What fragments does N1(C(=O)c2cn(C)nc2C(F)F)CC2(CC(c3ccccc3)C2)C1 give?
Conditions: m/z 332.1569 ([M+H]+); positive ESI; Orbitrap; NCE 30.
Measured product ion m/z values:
strong (>30%): 312.151 [C18H19FN3O+] 168.057 [C7H7FN3O+] 129.070 [C10H9+] 91.054 [C7H7+]
medium (5-30%): 332.157 [C18H20F2N3O+] 292.145 [C18H18N3O+] 159.036 [C6H5F2N2O+] 157.101 [C12H13+] 156.057 [C6H7FN3O+] 155.085 [C12H11+] 150.066 [C7H8N3O+] 141.046 [C6H6FN2O+] 136.050 [C6H6N3O+] 123.055 [C6H7N2O+] 117.070 [C9H9+] 115.054 [C9H7+] 79.054 [C6H7+]
weak (<5%): 237.102 142.078 [C6H9FN3+] 138.066 [C6H8N3O+]
